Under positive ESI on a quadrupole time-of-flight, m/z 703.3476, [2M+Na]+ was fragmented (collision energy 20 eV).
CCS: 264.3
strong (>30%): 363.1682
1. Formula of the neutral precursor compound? C20H24N2O3
2. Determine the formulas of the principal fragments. 363.1682 C20H24N2NaO3+
